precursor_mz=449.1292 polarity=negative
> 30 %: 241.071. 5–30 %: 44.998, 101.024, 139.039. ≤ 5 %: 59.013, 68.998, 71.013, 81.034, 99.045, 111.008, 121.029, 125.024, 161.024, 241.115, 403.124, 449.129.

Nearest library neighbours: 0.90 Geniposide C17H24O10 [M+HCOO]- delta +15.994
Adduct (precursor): [M+HCOO]-
What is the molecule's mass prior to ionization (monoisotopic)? 404.1319
Molecular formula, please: C17H24O11
Class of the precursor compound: Lipids and lipid-like molecules > Prenol lipids > Terpene glycosides
Does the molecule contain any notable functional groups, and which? ester, alcohol, methoxy, glycoside
Molecule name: Feretoside
Assigned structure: COC(=O)C1=COC(OC2OC(CO)C(O)C(O)C2O)C2C(CO)=CC(O)C12
Which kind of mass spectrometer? Orbitrap ID-X
Which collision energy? stepped or merged NCE 15/20/60
